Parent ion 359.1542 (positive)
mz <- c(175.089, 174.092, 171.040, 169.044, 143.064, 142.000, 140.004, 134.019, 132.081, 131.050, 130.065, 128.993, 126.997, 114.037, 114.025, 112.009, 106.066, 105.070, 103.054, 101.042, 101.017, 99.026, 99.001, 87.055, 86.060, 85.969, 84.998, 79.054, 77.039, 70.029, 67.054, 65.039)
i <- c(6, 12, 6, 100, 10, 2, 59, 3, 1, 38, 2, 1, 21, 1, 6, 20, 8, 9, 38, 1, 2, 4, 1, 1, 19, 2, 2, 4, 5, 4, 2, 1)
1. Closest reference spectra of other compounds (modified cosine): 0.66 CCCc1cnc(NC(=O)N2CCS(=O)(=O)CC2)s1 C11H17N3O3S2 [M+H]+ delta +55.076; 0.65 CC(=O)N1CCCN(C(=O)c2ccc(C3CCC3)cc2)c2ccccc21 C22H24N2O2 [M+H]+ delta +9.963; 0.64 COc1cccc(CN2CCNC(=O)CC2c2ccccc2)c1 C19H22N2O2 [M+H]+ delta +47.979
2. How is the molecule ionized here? [M+H]+
3. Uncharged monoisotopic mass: 358.1463
4. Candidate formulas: C18H22N4O2S (+1.6 ppm), C10H26N6O4S2 (+3.4 ppm), C15H32ClO3PS (-8.1 ppm), C14H24F2O8 (+8.4 ppm); 78 CHNOPSFCl formulas within 10 ppm
5. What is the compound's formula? C18H22N4O2S
6. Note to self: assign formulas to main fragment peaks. 174.092 C11H12NO+, 169.044 C7H9N2OS+, 140.004 C5H4N2OS+, 131.050 C9H7O+, 126.997 C4H3N2OS+, 112.009 C4H4N2S+, 103.054 C8H7+, 86.060 C4H8NO+
7. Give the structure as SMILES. CCCc1cnc(NC(=O)N2CCNC(=O)CC2c2ccccc2)s1
8. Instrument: Bruker timsTOF Pro 2
9. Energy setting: 60 eV
10. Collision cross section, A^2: 183.6
